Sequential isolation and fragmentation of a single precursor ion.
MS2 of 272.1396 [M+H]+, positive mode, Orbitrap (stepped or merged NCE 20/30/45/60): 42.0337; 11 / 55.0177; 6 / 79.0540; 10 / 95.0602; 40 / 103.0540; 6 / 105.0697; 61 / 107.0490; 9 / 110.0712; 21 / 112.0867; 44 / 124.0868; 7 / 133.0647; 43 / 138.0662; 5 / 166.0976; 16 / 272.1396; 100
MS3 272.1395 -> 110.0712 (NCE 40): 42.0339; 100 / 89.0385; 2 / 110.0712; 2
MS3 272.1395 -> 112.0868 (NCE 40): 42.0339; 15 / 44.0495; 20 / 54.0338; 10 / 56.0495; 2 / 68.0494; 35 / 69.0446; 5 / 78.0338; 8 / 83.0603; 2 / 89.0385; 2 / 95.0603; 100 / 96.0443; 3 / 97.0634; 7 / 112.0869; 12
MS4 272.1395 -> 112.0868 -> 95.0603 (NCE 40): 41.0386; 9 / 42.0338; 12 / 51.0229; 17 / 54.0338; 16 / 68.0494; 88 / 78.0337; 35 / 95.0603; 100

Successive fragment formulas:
C15H18N3O2+ -(C10H10O2)-> C5H8N3+
C15H18N3O2+ -(C10H8O2)-> C5H10N3+ -(H3N)-> C5H7N2+
Question: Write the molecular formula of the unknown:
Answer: C15H17N3O2
Question: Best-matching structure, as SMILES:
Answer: Cc1n[nH]c(C)c1NC(=O)C1COc2ccccc2C1
